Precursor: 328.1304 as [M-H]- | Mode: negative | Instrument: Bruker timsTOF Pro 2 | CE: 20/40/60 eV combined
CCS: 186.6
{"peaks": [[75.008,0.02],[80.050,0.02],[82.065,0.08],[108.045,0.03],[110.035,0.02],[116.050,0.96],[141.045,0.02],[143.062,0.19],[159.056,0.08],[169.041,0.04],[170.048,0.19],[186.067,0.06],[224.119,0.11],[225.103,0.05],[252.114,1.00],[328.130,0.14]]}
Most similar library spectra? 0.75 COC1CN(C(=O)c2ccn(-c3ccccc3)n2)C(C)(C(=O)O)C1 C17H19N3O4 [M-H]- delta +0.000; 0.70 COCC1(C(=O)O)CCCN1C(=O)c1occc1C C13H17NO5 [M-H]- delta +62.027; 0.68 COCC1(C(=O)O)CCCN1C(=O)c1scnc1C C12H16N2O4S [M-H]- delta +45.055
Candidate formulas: C17H19N3O4 (+0.4 ppm), C10H25ClN5O3P (-2.1 ppm), C11H28N3O2PS2 (+4.9 ppm); 49 CHNOPSFCl formulas within 10 ppm
Suggest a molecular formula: C17H19N3O4
Best-matching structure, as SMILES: COCC1(C(=O)O)CCCN1C(=O)c1ccnn1-c1ccccc1
